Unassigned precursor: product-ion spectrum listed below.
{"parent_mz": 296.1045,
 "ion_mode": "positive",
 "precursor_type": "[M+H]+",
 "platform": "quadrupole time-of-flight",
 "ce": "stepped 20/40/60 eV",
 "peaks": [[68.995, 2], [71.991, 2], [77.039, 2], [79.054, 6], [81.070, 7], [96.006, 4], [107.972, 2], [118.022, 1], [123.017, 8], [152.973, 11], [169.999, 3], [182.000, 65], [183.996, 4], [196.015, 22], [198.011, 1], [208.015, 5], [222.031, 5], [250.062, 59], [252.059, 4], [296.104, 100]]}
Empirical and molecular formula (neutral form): C11H16F3N3OS
Functional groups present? aniline nitrogen; piperidine; trifluoromethyl
Proposed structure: CCOCC1CCN(c2nnc(C(F)(F)F)s2)CC1
